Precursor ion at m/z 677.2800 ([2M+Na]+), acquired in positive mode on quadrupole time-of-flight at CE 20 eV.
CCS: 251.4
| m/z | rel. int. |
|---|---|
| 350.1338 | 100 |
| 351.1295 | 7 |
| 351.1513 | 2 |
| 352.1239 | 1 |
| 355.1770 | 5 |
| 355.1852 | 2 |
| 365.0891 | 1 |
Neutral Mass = 327.1444
Formula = C15H17N7O2
Fragments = 350.1338 C15H17N7NaO2+
